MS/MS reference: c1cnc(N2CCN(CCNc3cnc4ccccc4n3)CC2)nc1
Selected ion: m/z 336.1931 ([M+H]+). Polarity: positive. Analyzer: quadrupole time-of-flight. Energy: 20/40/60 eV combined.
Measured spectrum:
S (>30%): 172.0876 [C10H10N3+], 336.1940 [C18H22N7+]. M (5-30%): 129.0452 [C8H5N2+], 148.0876 [C8H10N3+], 145.0766, 122.0719 [C6H8N3+], 102.0341, 191.1297 [C10H15N4+]. W (<5%): 174.1015 [C10H12N3+], 177.1139 [C9H13N4+], 162.0908 [C8H10N4+], 79.0293 [C4H3N2+].
Ion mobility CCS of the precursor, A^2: 180.9
